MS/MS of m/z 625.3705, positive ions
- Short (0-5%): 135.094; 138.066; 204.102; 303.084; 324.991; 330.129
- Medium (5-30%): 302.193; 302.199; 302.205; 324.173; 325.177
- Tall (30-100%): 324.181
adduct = [2M+Na]+
formula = C16H23N5O
rdbe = 8
smiles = c1c(C2CCCN2C(=O)Cc2c(C)nn(C)c2C)cnn1C
name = 1-[2-(1-methyl-1H-pyrazol-4-yl)pyrrolidin-1-yl]-2-(1,3,5-trimethyl-1H-pyrazol-4-yl)ethan-1-one
instrument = Bruker timsTOF Pro 2
collision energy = stepped 20/40/60 eV
